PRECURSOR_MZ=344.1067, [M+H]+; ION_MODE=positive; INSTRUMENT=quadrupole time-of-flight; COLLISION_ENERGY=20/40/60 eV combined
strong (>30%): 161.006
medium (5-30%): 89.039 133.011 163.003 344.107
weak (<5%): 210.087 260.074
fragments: 260.074 C14H14NO2S+, 161.006 C9H5OS+, 133.011 C8H5S+
formula: C17H17N3O3S
groups: amide; methoxy; benzene ring; pyrrolidine; thiophene
smiles: COC1CC(c2nc(C)no2)N(C(=O)c2cc3ccccc3s2)C1
